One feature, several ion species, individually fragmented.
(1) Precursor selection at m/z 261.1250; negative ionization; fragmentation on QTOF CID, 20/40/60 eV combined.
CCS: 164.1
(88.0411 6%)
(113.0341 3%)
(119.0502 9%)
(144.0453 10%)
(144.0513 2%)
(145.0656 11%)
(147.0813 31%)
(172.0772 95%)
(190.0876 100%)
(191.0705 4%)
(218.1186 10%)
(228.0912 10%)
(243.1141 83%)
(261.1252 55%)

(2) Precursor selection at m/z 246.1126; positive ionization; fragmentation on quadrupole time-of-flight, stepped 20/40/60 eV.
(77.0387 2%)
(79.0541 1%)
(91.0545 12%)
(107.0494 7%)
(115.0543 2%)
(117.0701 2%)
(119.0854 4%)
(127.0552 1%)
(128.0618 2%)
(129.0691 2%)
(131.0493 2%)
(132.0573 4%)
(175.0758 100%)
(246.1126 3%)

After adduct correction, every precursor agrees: 262.1323 from 261.1250 as [M-H]-, 262.1319 from 246.1126 as [M+H-NH3]+.
1. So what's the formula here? C14H18N2O3
2. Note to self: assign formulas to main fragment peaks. from the [M-H]- precursor, 243.1141 C14H15N2O2-, 190.0876 C11H12NO2-, 172.0772 C11H10NO-, 147.0813 C10H11O-, 145.0656 C10H9O-
3. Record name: 2-[1-(3-hydroxy-5,6,7,8-tetrahydronaphthalen-2-yl)-N-methylformamido]acetamide
4. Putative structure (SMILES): CN(CC(N)=O)C(=O)c1cc2c(cc1O)CCCC2
